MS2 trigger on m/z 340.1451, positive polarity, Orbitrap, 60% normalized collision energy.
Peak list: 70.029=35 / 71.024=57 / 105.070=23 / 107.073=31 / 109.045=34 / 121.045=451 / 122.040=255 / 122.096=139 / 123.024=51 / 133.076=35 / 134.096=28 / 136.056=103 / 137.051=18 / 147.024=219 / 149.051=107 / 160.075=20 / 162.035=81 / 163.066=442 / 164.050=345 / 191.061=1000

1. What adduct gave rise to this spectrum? [M+H]+
2. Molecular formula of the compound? C19H18FN3O2
3. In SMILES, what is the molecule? Cc1ccc(C)c(NC(=O)Cn2[nH]c(-c3ccc(F)cc3)cc2=O)c1
4. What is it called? N-(2,5-DIMETHYLPHENYL)-2-[3-(4-FLUOROPHENYL)-5-OXO-2,5-DIHYDRO-1H-PYRAZOL-1-YL]ACETAMIDE
